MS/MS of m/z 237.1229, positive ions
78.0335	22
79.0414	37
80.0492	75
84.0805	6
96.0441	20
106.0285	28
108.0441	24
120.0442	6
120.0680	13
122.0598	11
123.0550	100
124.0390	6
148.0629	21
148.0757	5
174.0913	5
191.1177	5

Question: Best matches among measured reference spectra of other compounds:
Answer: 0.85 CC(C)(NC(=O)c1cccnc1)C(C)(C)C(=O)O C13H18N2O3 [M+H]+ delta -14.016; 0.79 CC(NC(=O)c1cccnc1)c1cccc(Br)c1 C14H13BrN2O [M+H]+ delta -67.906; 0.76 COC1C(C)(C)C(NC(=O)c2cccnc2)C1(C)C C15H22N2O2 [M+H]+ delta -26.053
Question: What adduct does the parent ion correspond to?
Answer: [M+H]+
Question: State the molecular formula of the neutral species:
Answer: C12H16N2O3
Question: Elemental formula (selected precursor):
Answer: C12H17N2O3+
Question: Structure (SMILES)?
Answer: CC(C)C(C)(NC(=O)c1cccnc1)C(=O)O
Question: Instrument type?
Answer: Orbitrap ID-X
Question: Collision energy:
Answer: 60% (normalized)
